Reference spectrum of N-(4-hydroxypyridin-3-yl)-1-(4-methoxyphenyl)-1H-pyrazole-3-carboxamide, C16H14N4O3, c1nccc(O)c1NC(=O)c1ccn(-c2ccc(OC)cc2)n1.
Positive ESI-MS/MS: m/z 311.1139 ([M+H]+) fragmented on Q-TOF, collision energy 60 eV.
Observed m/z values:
- MAJOR (over 30%): 158.048	142.053	130.053	129.045
- MODERATE (5 to 30%): 250.085	201.067	157.040	156.056	146.061	141.045	115.042	114.034	103.042	92.037	79.042
CCS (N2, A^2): 177.0
